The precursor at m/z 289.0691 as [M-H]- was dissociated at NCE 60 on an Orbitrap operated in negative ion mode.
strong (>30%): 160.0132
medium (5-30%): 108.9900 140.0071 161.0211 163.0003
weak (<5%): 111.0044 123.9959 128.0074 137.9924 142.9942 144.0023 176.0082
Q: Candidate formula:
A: C13H13F3O4
Q: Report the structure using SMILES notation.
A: O=C(O)c1ccc(OC2CCOCC2)c(C(F)(F)F)c1
